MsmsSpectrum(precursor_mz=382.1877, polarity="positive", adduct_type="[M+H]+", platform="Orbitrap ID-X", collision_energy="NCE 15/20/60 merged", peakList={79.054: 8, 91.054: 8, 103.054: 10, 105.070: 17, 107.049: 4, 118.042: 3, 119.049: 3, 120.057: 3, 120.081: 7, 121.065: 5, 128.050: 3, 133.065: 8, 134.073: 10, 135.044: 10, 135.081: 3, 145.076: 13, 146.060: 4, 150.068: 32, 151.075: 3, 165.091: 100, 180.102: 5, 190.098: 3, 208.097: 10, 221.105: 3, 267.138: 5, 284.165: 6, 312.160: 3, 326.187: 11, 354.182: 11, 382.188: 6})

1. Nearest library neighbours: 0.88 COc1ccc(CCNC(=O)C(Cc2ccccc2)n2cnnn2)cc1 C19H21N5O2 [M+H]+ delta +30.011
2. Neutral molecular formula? C20H23N5O3
3. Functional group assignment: amide; methoxy; benzene ring
4. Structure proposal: COc1ccc(CCNC(=O)C(Cc2ccccc2)n2cnnn2)cc1OC
